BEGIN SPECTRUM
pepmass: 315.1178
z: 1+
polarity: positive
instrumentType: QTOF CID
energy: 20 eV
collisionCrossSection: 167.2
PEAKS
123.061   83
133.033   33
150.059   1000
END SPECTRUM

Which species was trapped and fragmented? [M+H]+. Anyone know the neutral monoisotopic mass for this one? 314.1100. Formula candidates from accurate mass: C16H23ClO2S (-0.7 ppm), C14H19FN2O3S (+1.5 ppm), C14H16F2N2O4 (+8.6 ppm), C11H21Cl2FN4O (+9.2 ppm); 50 CHNOPSFCl formulas within 10 ppm. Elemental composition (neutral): C14H19FN2O3S. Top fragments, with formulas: 150.059 C5H12NO2S+, 133.033 C5H9O2S+, 123.061 C8H8F+. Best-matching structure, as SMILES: Cc1ccc(CNC(=O)NCC2CCCS2(=O)=O)cc1F.
